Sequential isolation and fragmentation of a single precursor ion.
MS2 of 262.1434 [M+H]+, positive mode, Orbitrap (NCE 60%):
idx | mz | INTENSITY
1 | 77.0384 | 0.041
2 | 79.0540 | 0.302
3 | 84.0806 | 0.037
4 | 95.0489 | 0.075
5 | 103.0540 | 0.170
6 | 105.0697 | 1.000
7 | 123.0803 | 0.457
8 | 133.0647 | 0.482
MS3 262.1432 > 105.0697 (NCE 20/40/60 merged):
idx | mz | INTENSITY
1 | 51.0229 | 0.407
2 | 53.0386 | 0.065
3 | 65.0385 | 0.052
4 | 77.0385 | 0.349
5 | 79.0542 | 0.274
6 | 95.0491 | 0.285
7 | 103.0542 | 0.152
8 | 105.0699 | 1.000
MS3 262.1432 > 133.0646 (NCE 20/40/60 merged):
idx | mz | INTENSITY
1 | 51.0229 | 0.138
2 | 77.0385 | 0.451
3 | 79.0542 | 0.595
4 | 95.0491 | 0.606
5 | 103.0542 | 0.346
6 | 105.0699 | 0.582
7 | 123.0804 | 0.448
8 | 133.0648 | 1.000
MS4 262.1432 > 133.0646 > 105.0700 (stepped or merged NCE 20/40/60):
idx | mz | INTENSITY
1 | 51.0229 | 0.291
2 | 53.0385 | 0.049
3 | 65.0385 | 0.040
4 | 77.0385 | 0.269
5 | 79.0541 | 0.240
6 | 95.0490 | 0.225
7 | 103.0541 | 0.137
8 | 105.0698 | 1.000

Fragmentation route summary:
C15H20NO3+ -(C7H11NO3)-> C8H9+
C15H20NO3+ -(C6H11NO2)-> C9H9O+ -(CO)-> C8H9+
1. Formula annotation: C15H19NO3
2. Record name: 1-(3,5-DIMETHYLBENZOYL)PIPERIDINE-2-CARBOXYLIC ACID
3. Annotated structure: Cc1cc(C)cc(C(=O)N2CCCCC2C(=O)O)c1
